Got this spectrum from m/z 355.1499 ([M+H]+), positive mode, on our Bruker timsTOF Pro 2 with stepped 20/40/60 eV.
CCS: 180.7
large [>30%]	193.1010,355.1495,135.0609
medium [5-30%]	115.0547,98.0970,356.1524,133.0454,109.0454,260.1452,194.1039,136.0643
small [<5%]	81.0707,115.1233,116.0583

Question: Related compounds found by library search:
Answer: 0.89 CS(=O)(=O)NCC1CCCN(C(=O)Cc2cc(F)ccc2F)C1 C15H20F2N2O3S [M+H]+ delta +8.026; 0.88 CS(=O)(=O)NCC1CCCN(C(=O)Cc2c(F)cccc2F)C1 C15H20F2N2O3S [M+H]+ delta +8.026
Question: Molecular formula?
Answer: C17H23FN2O3S
Question: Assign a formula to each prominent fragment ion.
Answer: 135.0609 C9H8F+, 133.0454 C9H6F+, 115.0547 C9H7+, 109.0454 C7H6F+, 98.0970 C6H12N+
Question: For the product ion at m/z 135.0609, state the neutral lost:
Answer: C8H16N2O3S
Question: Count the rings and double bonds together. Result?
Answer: 7
Question: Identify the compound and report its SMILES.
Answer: CS(=O)(=O)NCC1CCCCN1C(=O)CC=Cc1ccc(F)cc1
